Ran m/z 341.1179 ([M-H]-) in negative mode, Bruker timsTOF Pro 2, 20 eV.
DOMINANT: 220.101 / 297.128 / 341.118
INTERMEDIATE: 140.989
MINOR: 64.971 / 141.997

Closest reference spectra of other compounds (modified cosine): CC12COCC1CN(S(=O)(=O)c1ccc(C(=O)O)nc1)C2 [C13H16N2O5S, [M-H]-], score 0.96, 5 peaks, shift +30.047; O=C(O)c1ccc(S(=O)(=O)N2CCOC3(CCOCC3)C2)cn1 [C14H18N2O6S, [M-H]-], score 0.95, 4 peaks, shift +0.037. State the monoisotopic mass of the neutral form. 342.1249. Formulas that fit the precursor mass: C15H22N2O5S (+0.7 ppm), C12H23FN2O6S (-2.7 ppm), C16H23O6P (+5.7 ppm), C13H16F6N4 (-8.0 ppm); 74 CHNOPSFCl formulas within 10 ppm. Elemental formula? C15H22N2O5S. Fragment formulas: 297.128 C14H21N2O3S-; 220.101 C9H18NO3S-; 140.989 C5H3NO2S-; 64.971 HO2S-. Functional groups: carboxylic acid; methoxy; sulfonamide; pyridine; pyrrolidine. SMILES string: CCCC1(COC)CCCN1S(=O)(=O)c1ccc(C(=O)O)nc1.
